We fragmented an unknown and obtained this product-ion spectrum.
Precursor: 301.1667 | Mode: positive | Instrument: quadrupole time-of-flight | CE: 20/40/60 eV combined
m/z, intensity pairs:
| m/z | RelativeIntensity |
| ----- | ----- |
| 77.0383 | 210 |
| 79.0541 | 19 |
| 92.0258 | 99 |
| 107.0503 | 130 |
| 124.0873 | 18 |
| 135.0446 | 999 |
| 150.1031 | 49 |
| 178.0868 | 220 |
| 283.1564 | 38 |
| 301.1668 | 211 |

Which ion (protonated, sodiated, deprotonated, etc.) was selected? [M+H]+. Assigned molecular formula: C16H20N4O2. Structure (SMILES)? COc1ccc(C(=O)NCCNc2nc(C)cnc2C)cc1.
